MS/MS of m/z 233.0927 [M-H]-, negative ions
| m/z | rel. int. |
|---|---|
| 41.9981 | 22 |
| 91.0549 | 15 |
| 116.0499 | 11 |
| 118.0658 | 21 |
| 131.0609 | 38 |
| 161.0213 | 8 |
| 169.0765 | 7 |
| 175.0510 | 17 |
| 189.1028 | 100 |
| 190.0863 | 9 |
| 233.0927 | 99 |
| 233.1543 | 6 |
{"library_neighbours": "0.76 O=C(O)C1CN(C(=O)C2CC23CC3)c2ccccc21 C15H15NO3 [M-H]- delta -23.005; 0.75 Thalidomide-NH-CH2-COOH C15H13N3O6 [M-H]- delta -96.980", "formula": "C12H14N2O3", "smiles": "c1ccc(C2CCN(CC(=O)O)C(=O)N2)cc1", "instrument": "Orbitrap ID-X", "collision_energy": "merged NCE 20/30/60"}
